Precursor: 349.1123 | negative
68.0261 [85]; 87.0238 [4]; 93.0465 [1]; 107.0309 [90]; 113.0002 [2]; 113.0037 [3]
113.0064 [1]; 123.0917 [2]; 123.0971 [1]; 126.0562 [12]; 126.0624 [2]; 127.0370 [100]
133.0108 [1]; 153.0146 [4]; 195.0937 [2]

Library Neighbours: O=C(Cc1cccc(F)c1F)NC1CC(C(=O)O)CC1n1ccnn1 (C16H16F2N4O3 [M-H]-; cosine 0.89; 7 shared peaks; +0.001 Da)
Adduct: [M-H]-
Formula: C16H16F2N4O3
Precursor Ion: C16H15F2N4O3-
Fragments: 127.0370 C7H5F2-, 126.0562 C6H8NO2-, 68.0261 C2H2N3-
Smiles: O=C(Cc1cc(F)ccc1F)NC1CC(C(=O)O)CC1n1ccnn1
Instrument: Bruker timsTOF Pro 2
Collision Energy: 60 eV
Ccs: 176.1
